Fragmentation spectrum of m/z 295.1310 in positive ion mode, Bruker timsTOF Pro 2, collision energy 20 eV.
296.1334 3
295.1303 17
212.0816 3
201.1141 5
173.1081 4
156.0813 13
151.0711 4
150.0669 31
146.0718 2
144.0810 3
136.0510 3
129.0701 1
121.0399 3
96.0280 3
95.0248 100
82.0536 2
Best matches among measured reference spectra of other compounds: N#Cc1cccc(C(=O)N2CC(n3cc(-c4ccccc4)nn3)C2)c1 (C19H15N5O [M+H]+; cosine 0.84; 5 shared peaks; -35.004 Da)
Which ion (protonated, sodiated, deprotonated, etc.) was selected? [M+H]+
Mass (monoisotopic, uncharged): 294.1229
Formulas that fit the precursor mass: C15H14N6O (+2.8 ppm), C7H15F5N6O (+3.3 ppm), C11H19F5O3 (-5.8 ppm), C19H18O3 (-6.4 ppm); 34 CHNOPSFCl formulas within 10 ppm
Give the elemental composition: C15H14N6O
What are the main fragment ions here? 212.0816 C12H10N3O+, 201.1141 C11H13N4+, 150.0669 C7H8N3O+, 95.0248 C4H3N2O+
Groups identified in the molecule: amide; benzene ring; pyrazole
Putative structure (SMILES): O=C(c1cc[nH]n1)N1CC(n2cc(-c3ccccc3)nn2)C1
Name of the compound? 4-phenyl-1-[1-(1H-pyrazole-3-carbonyl)azetidin-3-yl]-1H-1,2,3-triazole
